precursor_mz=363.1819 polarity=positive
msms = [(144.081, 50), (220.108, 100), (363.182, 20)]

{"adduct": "[M+H]+", "formula": "C21H22N4O2", "fragments": "220.108 C11H14N3O2+, 144.081 C10H10N+", "class": "Indoles and derivatives / Indoles", "groups": "amide; benzene ring; pyridine; indole", "smiles": "Cc1noc2nc(C(C)C)cc(C(=O)NCCc3c[nH]c4ccccc34)c12", "instrument": "Orbitrap ID-X", "collision_energy": "20% (normalized)"}
